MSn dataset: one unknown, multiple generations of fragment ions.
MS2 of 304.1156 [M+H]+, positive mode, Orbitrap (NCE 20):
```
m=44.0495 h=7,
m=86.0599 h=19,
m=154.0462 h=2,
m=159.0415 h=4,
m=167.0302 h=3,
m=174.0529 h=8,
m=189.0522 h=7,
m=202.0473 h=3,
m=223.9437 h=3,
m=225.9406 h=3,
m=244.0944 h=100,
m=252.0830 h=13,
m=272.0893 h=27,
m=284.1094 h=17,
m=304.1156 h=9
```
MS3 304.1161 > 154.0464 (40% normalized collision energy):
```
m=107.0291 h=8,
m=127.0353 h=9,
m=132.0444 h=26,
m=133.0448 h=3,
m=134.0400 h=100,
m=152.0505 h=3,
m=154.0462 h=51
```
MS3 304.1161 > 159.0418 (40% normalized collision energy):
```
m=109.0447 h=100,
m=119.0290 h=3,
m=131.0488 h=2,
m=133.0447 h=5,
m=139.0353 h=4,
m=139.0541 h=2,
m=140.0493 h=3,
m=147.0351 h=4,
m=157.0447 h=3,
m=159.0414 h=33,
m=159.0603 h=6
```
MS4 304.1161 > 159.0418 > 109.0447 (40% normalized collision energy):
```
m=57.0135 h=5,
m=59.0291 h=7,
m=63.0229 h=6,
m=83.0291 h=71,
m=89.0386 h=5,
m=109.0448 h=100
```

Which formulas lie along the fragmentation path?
C14H17F3NO3+ -(C6H11NO3)-> C8H6F3+ -(CF2)-> C7H6F+
{"formula": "C14H16F3NO3", "smiles": "COC(C(=O)NC1CC(O)C1)c1ccccc1C(F)(F)F"}
